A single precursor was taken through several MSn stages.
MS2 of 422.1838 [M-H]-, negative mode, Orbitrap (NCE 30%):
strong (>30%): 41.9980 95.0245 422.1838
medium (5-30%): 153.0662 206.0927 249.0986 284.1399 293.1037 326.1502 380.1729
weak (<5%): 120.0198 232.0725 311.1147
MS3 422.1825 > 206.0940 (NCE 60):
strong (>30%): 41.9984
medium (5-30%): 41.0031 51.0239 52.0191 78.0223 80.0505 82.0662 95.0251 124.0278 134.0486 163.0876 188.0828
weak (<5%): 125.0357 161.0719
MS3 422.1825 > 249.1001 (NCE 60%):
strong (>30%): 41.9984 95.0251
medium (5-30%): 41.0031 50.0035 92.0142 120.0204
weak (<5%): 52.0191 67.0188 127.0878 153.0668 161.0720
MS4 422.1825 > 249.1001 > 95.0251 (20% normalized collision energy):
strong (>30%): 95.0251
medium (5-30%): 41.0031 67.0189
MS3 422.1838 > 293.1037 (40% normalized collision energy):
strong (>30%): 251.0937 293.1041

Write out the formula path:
C22H24N5O4- -(C12H12N2O2)-> C10H12N3O2-
C22H24N5O4- -(C11H11NO)-> C11H13N4O3- -(C7H10N2O2)-> C4H3N2O-
C22H24N5O4- -(C6H11NO2)-> C16H13N4O2-
FORMULA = C22H25N5O4
SMILES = CC(=O)N1CCC(NC(=O)C2CCCCN2C(=O)c2ccc(=O)[nH]n2)c2ccccc21
